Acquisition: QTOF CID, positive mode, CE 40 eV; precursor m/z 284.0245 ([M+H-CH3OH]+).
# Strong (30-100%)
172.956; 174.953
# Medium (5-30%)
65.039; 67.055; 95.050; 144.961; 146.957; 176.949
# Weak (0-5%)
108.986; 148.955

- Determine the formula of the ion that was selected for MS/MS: C13H12Cl2NO2+
- Identify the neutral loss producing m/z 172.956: C6H9NO
- Predicted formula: C14H15Cl2NO3
- RDBE: 7
- Substructures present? ester, amide, methoxy, benzene ring, aryl chloride
- Inferred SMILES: COC(=O)CC(NC(=O)c1cccc(Cl)c1Cl)C1CC1
